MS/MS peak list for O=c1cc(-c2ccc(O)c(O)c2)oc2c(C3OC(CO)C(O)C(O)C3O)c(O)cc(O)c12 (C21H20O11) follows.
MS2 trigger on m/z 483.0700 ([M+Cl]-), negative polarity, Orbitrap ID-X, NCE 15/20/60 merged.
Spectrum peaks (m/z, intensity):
133.0290 6 C8H5O2-
284.0327 13 C15H8O6-
285.0398 12 C15H9O6-
297.0404 31 C16H9O6-
298.0489 13 C16H10O6-
299.0563 42 C16H11O6-
327.0511 100 C17H11O7-
339.0506 6 C18H11O7-
357.0626 10 C18H13O8-
447.0926 67 C21H19O11-
